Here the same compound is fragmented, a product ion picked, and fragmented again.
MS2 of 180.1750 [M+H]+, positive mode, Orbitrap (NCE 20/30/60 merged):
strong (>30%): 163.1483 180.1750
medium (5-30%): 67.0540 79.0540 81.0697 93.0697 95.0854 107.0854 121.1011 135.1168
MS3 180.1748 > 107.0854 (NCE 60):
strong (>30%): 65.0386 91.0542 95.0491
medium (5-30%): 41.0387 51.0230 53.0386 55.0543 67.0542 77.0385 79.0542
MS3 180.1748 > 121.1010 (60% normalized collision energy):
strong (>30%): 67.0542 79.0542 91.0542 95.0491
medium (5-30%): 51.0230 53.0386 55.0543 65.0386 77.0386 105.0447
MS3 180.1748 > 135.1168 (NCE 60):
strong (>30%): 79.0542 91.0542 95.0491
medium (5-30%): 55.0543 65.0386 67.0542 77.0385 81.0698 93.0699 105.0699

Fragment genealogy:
C12H22N+ -(C4H11N)-> C8H11+
C12H22N+ -(C3H9N)-> C9H13+
C12H22N+ -(C2H7N)-> C10H15+
1. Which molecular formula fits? C12H21N
2. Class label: Organic nitrogen compounds > Organonitrogen compounds > Amines
3. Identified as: rimantadine
4. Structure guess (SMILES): CC(N)C12CC3CC(CC(C3)C1)C2
